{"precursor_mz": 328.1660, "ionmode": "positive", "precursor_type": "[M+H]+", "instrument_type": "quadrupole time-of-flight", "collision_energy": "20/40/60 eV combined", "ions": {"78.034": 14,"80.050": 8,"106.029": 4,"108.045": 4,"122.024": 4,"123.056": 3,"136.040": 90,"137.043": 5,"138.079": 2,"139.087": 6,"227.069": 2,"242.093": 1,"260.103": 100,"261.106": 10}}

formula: C18H21N3O3
smiles: COc1ncccc1C(=O)NCc1ccnc(OC2CCCC2)c1
